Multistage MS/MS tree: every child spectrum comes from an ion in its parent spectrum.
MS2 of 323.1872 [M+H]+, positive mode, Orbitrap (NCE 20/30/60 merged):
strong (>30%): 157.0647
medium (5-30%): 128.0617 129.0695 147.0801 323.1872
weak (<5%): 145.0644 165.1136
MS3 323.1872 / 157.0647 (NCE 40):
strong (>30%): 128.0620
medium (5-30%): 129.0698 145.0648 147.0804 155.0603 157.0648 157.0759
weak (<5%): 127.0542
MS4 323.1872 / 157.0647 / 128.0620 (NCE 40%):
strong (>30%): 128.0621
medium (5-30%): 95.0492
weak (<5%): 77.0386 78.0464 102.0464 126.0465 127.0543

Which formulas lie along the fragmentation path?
C19H23N4O+, minus C8H14N4 gives C11H9O+, minus CHO gives C10H8+
1. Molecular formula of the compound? C19H22N4O
2. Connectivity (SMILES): Cn1cnnc1C1CCN(C(=O)c2ccc3c(c2)CCC=C3)CC1
